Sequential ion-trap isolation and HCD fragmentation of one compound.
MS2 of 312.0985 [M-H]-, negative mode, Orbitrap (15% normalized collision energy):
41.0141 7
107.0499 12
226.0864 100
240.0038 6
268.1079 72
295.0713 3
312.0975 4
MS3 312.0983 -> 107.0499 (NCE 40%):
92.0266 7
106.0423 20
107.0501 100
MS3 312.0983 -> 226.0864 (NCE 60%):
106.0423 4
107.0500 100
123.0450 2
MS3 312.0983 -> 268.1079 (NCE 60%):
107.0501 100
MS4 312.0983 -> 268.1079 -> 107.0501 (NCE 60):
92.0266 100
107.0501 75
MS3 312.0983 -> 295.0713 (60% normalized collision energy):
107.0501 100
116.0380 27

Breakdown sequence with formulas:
C16H14N3O4- -(C9H7N3O3)-> C7H7O-
C16H14N3O4- -(CO2)-> C15H14N3O2- -(C8H7N3O)-> C7H7O-
C16H14N3O4- -(H3N)-> C16H11N2O4-
Anyone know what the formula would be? C16H15N3O4. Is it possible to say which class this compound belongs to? Phenylpropanoids and polyketides > Depsides and depsidones. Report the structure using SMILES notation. NC(N)=Nc1ccc(C(=O)Oc2ccc(CC(=O)O)cc2)cc1.
